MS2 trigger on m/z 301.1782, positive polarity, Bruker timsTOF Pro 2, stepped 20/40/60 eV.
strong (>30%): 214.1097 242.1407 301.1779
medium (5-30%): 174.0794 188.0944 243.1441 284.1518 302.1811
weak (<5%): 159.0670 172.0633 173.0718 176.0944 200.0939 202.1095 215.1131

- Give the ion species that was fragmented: [M+H]+
- Which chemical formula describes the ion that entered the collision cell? C15H21N6O+
- What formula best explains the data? C15H20N6O
- Proposed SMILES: NC(=O)CC1CCCCN1c1ncnc2c1ncn2C1CC1
